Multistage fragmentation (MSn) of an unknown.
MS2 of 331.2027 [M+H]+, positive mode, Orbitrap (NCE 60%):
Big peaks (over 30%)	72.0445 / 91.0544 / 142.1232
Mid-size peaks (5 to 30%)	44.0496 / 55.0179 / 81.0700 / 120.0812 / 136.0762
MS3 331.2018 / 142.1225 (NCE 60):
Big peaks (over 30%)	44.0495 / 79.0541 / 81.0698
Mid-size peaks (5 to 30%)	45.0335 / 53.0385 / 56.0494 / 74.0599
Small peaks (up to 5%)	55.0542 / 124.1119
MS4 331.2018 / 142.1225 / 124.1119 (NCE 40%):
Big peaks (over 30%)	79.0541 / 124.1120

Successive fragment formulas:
C19H27N2O3+, minus C11H11NO2 gives C8H16NO+, minus H2O gives C8H14N+
formula	C19H26N2O3
smiles	O1CCN(C(=O)CCNC(=O)Cc2ccccc2)C2CCCCC12
